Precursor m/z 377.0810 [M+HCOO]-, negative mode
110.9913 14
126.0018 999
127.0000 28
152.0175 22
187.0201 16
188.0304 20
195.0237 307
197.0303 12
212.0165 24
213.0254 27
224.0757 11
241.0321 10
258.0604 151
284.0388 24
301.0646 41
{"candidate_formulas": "C16H16N2O4S (-0.8 ppm), C14H10F2N6O2 (-1.6 ppm), C10H17N6O3PS (+2.3 ppm), C12H17F4O4P (+8.2 ppm), C12H26ClO2PS2 (+8.3 ppm); 89 CHNOPSFCl formulas within 10 ppm", "formula": "C16H16N2O4S", "smiles": "NC(=O)c1ccc(C(=O)N2CCOc3ccccc3C2CO)s1", "name": "5-[5-(hydroxymethyl)-2,3,4,5-tetrahydro-1,4-benzoxazepine-4-carbonyl]thiophene-2-carboxamide", "instrument": "Bruker timsTOF Pro 2", "collision_energy": "40 eV", "ccs": "180.6"}
